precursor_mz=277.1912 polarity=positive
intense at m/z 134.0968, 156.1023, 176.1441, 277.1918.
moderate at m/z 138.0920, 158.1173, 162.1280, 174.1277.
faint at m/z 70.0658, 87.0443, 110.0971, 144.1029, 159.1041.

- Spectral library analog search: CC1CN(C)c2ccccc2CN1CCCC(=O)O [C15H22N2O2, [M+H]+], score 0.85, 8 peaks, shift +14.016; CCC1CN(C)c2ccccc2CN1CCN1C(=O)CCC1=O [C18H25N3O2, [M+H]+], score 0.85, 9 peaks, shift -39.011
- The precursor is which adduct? [M+H]+
- Neutral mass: 276.1838
- Formula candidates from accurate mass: C16H24N2O2 (+0.5 ppm), C15H29ClO2 (-6.1 ppm), C14H23F3N2 (+9.4 ppm); 8 CHNOPSFCl formulas within 10 ppm
- Composition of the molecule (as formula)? C16H24N2O2
- Major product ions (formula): 176.1441 C12H18N+, 174.1277 C12H16N+, 162.1280 C11H16N+, 156.1023 C8H14NO2+, 134.0968 C9H12N+
- Predicted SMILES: CCC1CN(C)c2ccccc2CN1CCCC(=O)O
- Which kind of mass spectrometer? Bruker timsTOF Pro 2
- Collision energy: 20 eV
- Collision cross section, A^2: 162.0
